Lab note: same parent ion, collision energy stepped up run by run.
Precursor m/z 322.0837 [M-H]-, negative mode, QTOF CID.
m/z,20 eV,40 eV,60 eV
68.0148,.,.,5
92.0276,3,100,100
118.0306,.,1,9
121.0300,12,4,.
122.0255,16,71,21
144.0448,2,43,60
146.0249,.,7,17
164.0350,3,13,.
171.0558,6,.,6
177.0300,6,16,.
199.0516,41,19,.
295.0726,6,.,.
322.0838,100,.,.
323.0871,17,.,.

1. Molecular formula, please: C17H13N3O4
2. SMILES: O=C(NCc1coc(-c2ccccc2)n1)c1cccc([N+](=O)[O-])c1
